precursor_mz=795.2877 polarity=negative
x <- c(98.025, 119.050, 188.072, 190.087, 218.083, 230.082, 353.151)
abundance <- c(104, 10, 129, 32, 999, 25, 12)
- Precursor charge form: [2M-H]-
- Give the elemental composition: C21H22N2O6
- Suggested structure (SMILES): COc1ccc(N2CC(C(=O)NCc3ccc(OC)c(C(=O)O)c3)CC2=O)cc1
- Instrument: Bruker timsTOF Pro 2
- Energy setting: 60 eV
- Collision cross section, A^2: 262.3
